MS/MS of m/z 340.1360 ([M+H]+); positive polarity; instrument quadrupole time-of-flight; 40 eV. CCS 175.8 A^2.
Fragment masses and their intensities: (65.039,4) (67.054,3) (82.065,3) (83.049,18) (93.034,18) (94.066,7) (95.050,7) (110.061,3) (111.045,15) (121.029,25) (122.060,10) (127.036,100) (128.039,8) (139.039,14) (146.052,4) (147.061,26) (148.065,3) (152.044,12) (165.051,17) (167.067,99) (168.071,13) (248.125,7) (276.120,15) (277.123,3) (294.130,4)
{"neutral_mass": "339.1282", "precursor_ion": "C17H20F2NO4+", "fragments": "167.067 C10H9F2+; 147.061 C10H8F+; 127.036 C7H5F2+", "formula": "C17H19F2NO4", "rdbe": "8", "smiles": "O=C(C1=CC(O)C(O)C(O)C1)N1CC(Cc2ccc(F)c(F)c2)C1"}
